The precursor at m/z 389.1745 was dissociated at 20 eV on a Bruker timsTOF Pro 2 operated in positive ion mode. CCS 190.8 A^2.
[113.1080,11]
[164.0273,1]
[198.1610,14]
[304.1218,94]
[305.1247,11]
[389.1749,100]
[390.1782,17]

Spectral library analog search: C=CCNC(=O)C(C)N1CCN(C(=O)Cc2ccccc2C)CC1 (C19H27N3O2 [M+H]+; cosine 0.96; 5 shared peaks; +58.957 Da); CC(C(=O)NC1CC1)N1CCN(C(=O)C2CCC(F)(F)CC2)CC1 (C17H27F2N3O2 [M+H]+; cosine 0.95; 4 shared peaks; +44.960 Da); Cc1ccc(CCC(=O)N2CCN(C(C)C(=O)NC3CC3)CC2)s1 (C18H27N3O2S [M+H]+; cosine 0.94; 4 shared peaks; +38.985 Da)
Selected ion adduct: [M+H]+
How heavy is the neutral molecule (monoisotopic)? 388.1666
Empirical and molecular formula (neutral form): C20H25ClN4O2
What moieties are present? amide; tertiary amine; benzene ring; indole; piperazine; aryl chloride
Molecular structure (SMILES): CC(C(=O)NC1CC1)N1CCN(C(=O)Cc2c[nH]c3ccc(Cl)cc23)CC1
What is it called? 2-{4-[2-(5-chloro-1H-indol-3-yl)acetyl]piperazin-1-yl}-N-cyclopropylpropanamide
